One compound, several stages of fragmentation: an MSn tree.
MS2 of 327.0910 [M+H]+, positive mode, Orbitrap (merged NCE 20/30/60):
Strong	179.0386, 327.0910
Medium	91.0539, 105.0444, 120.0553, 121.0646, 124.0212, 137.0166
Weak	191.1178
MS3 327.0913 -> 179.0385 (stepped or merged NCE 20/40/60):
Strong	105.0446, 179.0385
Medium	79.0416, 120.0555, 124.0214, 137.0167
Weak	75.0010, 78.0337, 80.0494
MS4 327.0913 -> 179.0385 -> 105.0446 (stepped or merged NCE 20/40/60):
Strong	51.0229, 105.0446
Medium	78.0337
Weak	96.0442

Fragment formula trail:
C16H15N4O2S+ -(C9H8O2)-> C7H7N4S+
- What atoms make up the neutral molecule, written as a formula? C16H14N4O2S
- Structure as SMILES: COc1ccc(CC(=O)Nc2nnc(-c3cccnc3)s2)cc1
- What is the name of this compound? EiM08-38386
